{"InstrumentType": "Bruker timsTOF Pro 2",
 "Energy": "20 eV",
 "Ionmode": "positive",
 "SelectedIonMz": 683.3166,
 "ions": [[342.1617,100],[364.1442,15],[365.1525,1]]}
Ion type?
[2M+H]+
Exact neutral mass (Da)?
341.1540
Neutral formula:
C19H20FN3O2
Which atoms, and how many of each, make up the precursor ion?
C38H41F2N6O4+
